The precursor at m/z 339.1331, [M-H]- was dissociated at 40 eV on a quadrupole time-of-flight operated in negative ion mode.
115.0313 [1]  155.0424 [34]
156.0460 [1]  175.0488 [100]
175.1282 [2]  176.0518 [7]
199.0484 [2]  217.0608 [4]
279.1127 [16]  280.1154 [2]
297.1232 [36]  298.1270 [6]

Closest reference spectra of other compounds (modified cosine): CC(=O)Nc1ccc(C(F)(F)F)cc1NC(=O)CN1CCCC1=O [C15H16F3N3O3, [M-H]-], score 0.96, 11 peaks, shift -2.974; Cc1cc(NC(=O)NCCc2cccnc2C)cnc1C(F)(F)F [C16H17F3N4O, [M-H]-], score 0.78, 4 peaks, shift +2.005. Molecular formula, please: C17H19F3N2O2. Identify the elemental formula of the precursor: C17H18F3N2O2-. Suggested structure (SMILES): CC(=O)Nc1ccc(C(F)(F)F)cc1NC(=O)C1CC2CCC1C2.
